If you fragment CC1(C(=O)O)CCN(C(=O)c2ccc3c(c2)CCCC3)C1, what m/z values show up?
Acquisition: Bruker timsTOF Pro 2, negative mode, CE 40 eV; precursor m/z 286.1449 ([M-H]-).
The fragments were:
strong (>30%): 174.092 [C11H12NO-] 242.156 [C16H20NO-]
medium (5-30%): 131.087 [C10H11-] 156.084 [C11H10N-] 213.127
weak (<5%): 173.098 [C12H13O-] 256.136 [C16H18NO2-]
